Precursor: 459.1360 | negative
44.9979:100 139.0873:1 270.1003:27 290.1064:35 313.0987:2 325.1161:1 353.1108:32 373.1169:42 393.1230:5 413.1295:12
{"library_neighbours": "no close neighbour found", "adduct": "[M+HCOO]-", "neutral_mass": "414.1378", "formula": "C17H20F6N2O3", "fragments": "413.1295 C17H19F6N2O3-; 373.1169 C17H17F4N2O3-; 353.1108 C17H16F3N2O3-", "smiles": "O=C(NCC1CCCCN1)c1cc(OCC(F)(F)F)ccc1OCC(F)(F)F", "name": "flecainide", "instrument": "Orbitrap ID-X", "collision_energy": "NCE 20"}
